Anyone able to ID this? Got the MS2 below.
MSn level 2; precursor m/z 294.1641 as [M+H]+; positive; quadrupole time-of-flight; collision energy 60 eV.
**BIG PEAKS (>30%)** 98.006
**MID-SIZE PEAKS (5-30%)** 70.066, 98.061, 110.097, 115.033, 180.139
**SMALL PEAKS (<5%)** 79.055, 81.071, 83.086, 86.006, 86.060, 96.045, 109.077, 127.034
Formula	C15H23N3OS
Smiles	O=C(NCc1nccs1)C1CCN(C2CCCCC2)C1
